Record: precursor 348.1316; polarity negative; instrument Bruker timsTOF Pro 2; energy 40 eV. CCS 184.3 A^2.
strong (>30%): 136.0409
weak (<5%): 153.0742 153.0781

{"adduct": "[M+HCOO]-", "formula": "C14H17N5O3", "fragments": "136.0409 C7H6NO2-", "smiles": "CCn1cc(NC(=O)NCCc2ccc([N+](=O)[O-])cc2)cn1"}
